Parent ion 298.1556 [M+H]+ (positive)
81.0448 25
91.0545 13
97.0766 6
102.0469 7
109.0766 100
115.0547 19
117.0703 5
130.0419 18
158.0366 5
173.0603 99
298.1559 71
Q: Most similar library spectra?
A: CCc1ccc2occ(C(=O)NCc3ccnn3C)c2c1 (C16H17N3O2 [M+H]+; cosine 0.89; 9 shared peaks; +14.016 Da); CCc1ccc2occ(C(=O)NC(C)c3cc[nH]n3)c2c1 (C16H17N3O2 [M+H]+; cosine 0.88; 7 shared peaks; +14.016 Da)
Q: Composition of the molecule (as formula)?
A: C17H19N3O2
Q: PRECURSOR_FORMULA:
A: C17H20N3O2+
Q: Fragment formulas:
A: 173.0603 C11H9O2+, 117.0703 C9H9+, 115.0547 C9H7+, 109.0766 C6H9N2+, 102.0469 C8H6+, 97.0766 C5H9N2+, 91.0545 C7H7+, 81.0448 C4H5N2+
Q: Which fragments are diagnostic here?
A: 91.0545 = benzyl/tropylium
Q: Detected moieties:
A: amide; benzene ring; furan; imidazole
Q: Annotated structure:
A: CCc1ccc2occ(C(=O)NCc3nccn3CC)c2c1
Q: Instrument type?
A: Bruker timsTOF Pro 2
Q: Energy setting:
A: stepped 20/40/60 eV
Q: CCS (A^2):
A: 176.1
